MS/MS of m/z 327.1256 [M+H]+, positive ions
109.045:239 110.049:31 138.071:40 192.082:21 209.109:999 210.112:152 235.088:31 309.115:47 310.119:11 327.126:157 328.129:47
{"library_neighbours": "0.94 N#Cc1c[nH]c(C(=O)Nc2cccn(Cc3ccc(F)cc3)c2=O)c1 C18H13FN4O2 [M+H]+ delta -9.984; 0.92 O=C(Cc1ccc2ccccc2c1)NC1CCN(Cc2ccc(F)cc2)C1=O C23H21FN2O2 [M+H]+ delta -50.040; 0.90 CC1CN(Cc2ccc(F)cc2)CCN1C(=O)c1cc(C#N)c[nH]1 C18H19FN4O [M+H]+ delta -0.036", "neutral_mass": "326.1179", "formula": "C17H15FN4O2", "fragments": "309.115 C17H14FN4O+; 209.109 C11H14FN2O+; 109.045 C7H6F+", "name": "4-cyano-N-{1-[(4-fluorophenyl)methyl]-2-oxopyrrolidin-3-yl}-1H-pyrrole-2-carboxamide", "smiles": "N#Cc1c[nH]c(C(=O)NC2CCN(Cc3ccc(F)cc3)C2=O)c1", "instrument": "Bruker timsTOF Pro 2", "collision_energy": "20 eV", "ccs": "183.3"}
